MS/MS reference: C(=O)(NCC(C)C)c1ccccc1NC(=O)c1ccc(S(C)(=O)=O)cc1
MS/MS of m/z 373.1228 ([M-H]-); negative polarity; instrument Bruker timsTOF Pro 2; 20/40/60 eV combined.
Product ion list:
peaks <- data.frame(mz = c(78.9862, 139.9936, 155.0178, 161.0364, 217.0988, 234.0801, 294.1391, 373.1237),
  height = c(88, 147, 277, 41, 252, 51, 58, 999))
